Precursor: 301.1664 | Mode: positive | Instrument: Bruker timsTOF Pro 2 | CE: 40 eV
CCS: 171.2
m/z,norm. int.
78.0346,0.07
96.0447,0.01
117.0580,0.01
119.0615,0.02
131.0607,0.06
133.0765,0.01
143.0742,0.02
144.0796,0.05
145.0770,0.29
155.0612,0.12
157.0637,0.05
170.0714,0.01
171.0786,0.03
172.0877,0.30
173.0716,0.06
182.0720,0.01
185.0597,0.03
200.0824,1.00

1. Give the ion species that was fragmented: [M+H]+
2. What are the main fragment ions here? 200.0824 C11H10N3O+; 173.0716 C10H9N2O+; 172.0877 C10H10N3+; 155.0612 C10H7N2+; 78.0346 C5H4N+
3. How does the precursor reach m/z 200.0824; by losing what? C5H11NO
4. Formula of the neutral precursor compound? C16H20N4O2
5. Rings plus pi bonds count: 9
6. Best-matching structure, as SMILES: CCc1c(C(=O)NCC2CCCO2)cnn1-c1ccccn1
